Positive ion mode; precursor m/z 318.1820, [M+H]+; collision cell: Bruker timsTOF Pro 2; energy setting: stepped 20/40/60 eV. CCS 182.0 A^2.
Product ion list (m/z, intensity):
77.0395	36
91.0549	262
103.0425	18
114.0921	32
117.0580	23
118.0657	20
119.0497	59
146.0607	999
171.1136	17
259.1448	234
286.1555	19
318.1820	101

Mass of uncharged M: 317.1739
The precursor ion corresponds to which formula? C17H24N3O3+
Annotate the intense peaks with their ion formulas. 259.1448 C15H19N2O2+; 146.0607 C9H8NO+; 91.0549 C7H7+
m/z 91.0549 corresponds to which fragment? C7H7+
Which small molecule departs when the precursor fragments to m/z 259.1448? C2H5NO
Which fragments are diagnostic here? 91.0549 = benzyl/tropylium; 77.0395 = phenyl
Neutral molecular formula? C17H23N3O3
Calculate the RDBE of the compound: 8
Contained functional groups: amide; methoxy; tertiary amine; nitrile; benzene ring; pyrrolidine
Write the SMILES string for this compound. CNC(=O)C1(COC)CCCN1Cc1ccc(OC)c(C#N)c1
